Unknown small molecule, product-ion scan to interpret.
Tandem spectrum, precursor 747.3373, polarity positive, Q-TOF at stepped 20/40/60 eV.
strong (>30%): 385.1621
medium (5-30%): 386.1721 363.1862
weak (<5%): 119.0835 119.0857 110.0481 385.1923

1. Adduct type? [2M+Na]+
2. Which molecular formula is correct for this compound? C21H22N4O2
3. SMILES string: Cc1cncc(CNC(=O)C2CCOC2c2cnn(-c3ccccc3)c2)c1
